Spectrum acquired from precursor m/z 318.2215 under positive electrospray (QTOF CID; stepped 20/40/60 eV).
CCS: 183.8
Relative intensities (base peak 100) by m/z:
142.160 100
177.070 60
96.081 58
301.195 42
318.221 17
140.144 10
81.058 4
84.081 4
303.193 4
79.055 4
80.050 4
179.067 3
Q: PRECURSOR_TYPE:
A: [M+H]+
Q: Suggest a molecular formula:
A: C15H31N3O2S
Q: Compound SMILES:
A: CC(C)(C)C1CCN(S(=O)(=O)N2CCC(CN)CC2)CC1
